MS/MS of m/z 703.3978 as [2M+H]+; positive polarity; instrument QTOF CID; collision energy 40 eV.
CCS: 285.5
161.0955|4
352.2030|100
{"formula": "C21H25N3O2", "fragments": "352.2030 C21H26N3O2+; 161.0955 C11H13O+", "smiles": "CC(C)(C)c1ccc(C(=O)N2CCN(C(=O)c3ccncc3)CC2)cc1"}
